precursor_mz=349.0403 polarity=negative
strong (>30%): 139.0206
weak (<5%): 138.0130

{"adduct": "[M-H]-", "candidate_formulas": "C15H12F2N4S2 (+1.2 ppm), C9H20ClN2O6PS (+2.2 ppm), C16H15ClN2O3S (-4.6 ppm), C10H18F3N2O2PS2 (-6.8 ppm), C15H20Cl2O3S (-9.8 ppm); 134 CHNOPSFCl formulas within 10 ppm", "formula": "C15H12F2N4S2", "rdbe": "11", "smiles": "Fc1cccc(F)c1-c1csc(CSc2nnc(C3CC3)[nH]2)n1", "name": "3-cyclopropyl-5-({[4-(2,6-difluorophenyl)-1,3-thiazol-2-yl]methyl}sulfanyl)-4H-1,2,4-triazole", "instrument": "Bruker timsTOF Pro 2", "collision_energy": "60 eV", "ccs": "185.0"}
